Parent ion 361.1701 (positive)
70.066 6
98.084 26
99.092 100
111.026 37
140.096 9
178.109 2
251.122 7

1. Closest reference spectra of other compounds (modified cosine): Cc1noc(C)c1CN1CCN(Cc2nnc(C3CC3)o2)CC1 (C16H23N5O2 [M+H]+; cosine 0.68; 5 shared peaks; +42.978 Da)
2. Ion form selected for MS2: [M+H]+
3. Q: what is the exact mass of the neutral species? 360.1620
4. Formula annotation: C18H24N4O2S
5. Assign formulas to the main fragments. 111.026 C6H7S+, 99.092 C5H11N2+, 98.084 C5H10N2+
6. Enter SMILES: s1c(C)ccc1CCC(=O)N1CCN(C)C(c2nc(C3CC3)no2)C1
7. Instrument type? Bruker timsTOF Pro 2
8. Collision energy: 40 eV
9. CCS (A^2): 189.2
